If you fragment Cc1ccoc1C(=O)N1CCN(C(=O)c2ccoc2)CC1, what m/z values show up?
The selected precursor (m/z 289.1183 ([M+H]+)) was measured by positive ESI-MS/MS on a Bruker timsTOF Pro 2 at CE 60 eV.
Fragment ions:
big peaks (>30%): 109.0285 [C6H5O2+] 95.0129 [C5H3O2+] | mid-size peaks (5-30%): 81.0337 [C5H5O+] | small peaks (<5%): 67.0181 [C4H3O+]
